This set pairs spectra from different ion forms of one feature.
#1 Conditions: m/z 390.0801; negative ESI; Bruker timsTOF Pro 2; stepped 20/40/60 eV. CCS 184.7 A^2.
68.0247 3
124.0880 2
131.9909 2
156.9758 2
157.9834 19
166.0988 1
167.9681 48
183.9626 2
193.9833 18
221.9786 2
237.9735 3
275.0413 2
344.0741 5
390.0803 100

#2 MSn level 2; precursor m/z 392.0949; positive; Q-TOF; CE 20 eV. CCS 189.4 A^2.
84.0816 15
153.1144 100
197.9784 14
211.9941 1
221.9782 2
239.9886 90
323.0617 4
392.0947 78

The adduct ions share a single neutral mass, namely 391.0874 from 390.0801 as [M-H]-; 391.0876 from 392.0949 as [M+H]+.
Formula	C17H18ClN5O2S
Fragments	from the [M-H]- precursor, 344.0741 C16H15ClN5S-, 193.9833 C9H5ClNS-, 167.9681 C7H3ClNS-, 157.9834 C6H5ClNS-, 68.0247 C2H2N3-
Smiles	O=C1Nc2cc(Cl)ccc2SC1CC(=O)N1CCC(n2cncn2)CC1
Name	6-chloro-2-{2-oxo-2-[4-(1H-1,2,4-triazol-1-yl)piperidin-1-yl]ethyl}-3,4-dihydro-2H-1,4-benzothiazin-3-one
